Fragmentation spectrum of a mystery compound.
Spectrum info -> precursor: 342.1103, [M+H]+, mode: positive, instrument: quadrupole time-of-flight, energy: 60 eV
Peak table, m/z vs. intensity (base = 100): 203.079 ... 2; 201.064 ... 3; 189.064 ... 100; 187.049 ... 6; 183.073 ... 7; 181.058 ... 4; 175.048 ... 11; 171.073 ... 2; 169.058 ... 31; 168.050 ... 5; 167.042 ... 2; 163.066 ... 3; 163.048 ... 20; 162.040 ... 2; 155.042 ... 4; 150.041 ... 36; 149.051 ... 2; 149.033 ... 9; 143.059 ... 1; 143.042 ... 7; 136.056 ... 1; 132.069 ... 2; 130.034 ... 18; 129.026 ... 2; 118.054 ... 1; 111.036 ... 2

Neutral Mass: 341.1021
Precursor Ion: C12H19F3N3O3S+
Formula: C12H18F3N3O3S
Rdbe: 4
Smiles: COCCS(=O)(=O)NCC1CCc2nc(C(F)(F)F)cn2C1
Name: 2-methoxy-N-{[2-(trifluoromethyl)-5H,6H,7H,8H-imidazo[1,2-a]pyridin-6-yl]methyl}ethane-1-sulfonamide
